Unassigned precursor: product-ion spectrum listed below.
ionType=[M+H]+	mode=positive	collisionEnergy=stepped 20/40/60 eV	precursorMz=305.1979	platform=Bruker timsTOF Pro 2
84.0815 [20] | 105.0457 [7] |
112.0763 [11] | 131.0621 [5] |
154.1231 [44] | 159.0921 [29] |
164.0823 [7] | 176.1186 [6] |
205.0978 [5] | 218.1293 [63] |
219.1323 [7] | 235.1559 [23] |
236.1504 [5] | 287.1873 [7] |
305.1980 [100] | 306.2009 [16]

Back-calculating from [M+H]+, 305.1979 - 1.0073 yields a neutral mass of 304.1906 Da.
At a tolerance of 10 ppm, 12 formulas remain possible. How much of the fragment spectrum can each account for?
C13H25FN4O3 -1.5 ppm, 34%
C16H24N4O2 +2.3 ppm, 87%
C11H25ClN8 +5.1 ppm, 32%
C9H21FN10O +7.4 ppm, 84%
C11H22F2N8 -9.6 ppm, 36%
The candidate C16H24N4O2 wins on explained fragment intensity; error +2.3 ppm, RDBE 7.
Formulas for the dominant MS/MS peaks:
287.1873 C16H23N4O+, loss of water (H2O)
235.1559 C12H19N4O+, loss of C4H6O
218.1293 C12H16N3O+, loss of C4H9NO
164.0823 C8H10N3O+, loss of C8H15NO
159.0921 C10H11N2+, loss of C6H14N2O2
154.1231 C9H16NO+, loss of C7H9N3O
112.0763 C6H10NO+, loss of C10H15N3O
105.0457 C6H5N2+, loss of C10H20N2O2
84.0815 C5H10N+, loss of C11H15N3O2; tetrahydropyridinium (piperidine type)
Cleaved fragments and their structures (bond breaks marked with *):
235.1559 *NC1CCCN(c2cccc(C(=O)NC)n2)C1
218.1293 *C1CCCN(c2cccc(C(=O)NC)n2)C1
159.0921 *c1cccc(N2CCCC(*)C2)n1
154.1231 *CCCC(C*)NC(=O)C(C)C
Output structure CNC(=O)c1cccc(N2CCCC(NC(=O)C(C)C)C2)n1, formula C16H24N4O2.
